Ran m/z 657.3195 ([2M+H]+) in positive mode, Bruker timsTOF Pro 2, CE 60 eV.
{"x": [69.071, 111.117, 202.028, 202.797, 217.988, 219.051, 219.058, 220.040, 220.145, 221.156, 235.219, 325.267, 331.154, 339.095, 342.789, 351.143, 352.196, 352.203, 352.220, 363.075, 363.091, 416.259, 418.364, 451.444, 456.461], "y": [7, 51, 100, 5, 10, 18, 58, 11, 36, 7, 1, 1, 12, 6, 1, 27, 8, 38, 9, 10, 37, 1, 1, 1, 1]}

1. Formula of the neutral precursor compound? C14H24N4O3S
2. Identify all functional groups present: amide; sulfonamide; pyrazole
3. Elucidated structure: CC(C1CCCCC1)N(C)C(=O)Cn1cc(S(N)(=O)=O)cn1
